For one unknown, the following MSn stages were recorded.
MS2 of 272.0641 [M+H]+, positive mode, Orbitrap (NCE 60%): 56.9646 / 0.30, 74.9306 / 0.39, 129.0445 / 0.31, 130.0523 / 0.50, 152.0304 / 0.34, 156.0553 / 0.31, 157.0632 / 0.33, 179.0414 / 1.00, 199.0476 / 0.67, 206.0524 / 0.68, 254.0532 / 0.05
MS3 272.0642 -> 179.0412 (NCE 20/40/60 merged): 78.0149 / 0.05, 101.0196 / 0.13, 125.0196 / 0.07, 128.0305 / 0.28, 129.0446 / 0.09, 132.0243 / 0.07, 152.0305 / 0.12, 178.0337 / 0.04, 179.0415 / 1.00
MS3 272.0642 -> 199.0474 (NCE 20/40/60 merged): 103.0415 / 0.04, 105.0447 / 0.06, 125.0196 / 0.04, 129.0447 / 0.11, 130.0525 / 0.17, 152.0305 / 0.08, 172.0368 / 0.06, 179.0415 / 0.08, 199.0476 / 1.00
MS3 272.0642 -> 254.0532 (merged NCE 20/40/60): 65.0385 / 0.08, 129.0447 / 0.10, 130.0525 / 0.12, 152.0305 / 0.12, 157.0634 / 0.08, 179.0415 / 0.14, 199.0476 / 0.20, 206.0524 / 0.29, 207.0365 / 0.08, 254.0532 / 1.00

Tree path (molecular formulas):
C11H9F3N3O2+ -(H2O)-> C11H7F3N3O+
FORMULA	C11H8F3N3O2
SMILES	C1CC1c1cc(C(F)(F)F)n2ncc(C(=O)O)c2n1
